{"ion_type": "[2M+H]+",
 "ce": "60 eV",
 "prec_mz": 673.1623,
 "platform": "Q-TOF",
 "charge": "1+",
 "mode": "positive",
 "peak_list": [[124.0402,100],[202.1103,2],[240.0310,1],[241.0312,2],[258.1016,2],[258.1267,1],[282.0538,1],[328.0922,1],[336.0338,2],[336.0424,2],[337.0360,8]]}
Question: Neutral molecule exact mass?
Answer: 336.0780
Question: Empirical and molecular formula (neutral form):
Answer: C15H16N2O5S
Question: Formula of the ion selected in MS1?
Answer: C30H33N4O10S2+
Question: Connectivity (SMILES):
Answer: c1cc(S(C)(=O)=O)cc2c1OCCN2C(=O)c1ncoc1CC
Question: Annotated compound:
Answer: 4-(5-ethyl-1,3-oxazole-4-carbonyl)-6-methanesulfonyl-3,4-dihydro-2H-1,4-benzoxazine
